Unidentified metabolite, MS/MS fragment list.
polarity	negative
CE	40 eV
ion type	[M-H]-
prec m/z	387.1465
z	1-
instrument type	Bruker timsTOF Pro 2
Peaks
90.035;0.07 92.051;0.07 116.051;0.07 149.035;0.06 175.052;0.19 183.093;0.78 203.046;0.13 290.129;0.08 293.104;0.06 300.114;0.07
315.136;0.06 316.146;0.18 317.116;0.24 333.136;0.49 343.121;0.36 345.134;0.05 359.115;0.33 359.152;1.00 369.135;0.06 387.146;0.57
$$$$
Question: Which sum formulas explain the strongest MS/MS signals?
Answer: 359.152 C21H19N4O2-, 333.136 C19H17N4O2-, 183.093 C12H11N2-
Question: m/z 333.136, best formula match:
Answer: C19H17N4O2-
Question: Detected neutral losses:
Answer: CO (carbon monoxide) to 359.152
Question: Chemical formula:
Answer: C22H20N4O3
Question: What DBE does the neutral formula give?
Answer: 15
Question: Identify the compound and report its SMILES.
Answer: c1ccc(-n2nc(C3CC3)cc2C(=O)Nc2ccc3c(c2)NC(=O)C(C)O3)cc1
